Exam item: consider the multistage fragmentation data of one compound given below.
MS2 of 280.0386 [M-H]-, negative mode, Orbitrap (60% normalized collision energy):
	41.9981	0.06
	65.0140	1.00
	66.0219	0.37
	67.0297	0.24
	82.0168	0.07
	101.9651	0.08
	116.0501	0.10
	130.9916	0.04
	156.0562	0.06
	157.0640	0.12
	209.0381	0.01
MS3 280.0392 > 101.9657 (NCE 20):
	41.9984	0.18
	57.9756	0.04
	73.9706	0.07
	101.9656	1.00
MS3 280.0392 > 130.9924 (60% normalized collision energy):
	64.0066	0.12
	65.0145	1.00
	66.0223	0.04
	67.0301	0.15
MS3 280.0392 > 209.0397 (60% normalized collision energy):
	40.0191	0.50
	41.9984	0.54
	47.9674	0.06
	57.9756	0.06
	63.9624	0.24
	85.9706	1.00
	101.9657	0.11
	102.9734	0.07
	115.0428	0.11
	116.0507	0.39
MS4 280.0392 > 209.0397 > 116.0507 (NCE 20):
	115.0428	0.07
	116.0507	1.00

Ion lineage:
C11H10N3O4S- -(C8H7NO2)-> C3H3N2O2S-
- What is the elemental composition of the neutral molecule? C11H11N3O4S
- Resolved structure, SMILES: CN(c1ccccc1C(=O)O)S(=O)(=O)c1cn[nH]c1
- What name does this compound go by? 2-(N-methyl-1H-pyrazole-4-sulfonamido)benzoic acid
